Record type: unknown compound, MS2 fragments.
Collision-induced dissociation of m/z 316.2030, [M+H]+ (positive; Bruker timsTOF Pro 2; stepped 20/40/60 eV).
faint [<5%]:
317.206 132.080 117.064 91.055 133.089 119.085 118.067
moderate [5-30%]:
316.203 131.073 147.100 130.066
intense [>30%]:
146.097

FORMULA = C18H25N3O2
SMILES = CC(=O)NC1CCCN(C(=O)CN2CCc3cccc(C)c32)C1
